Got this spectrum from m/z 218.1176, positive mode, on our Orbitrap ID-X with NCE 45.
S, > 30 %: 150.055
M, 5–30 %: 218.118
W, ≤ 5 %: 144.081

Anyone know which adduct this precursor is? [M+H]+. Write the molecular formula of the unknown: C13H15NO2. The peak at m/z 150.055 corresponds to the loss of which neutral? C5H8. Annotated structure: n1cccc(C2(C(=O)O)CC3(CCC3)C2)c1.
